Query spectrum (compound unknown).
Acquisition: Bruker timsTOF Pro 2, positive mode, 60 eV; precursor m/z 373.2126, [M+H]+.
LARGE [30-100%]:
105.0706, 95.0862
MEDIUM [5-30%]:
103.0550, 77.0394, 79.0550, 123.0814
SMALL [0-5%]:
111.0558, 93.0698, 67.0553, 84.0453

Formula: C21H28N2O4
Smiles: OC(=O)C1CCCCCC1NC(=O)C1CC(=O)N(C(C)c2ccccc2)C1
